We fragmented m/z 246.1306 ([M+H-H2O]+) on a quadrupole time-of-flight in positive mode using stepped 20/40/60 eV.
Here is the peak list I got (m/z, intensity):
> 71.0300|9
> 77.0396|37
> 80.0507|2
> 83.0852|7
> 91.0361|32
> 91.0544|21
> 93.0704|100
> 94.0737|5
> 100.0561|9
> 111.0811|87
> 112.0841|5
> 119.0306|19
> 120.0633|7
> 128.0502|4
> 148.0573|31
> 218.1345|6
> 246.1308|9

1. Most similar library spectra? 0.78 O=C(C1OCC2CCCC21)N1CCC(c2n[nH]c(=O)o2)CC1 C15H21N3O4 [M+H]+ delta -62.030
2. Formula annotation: C12H19F2NO3
3. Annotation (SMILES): CC(C)CC(CNC(=O)C1(C)CC1(F)F)C(=O)O
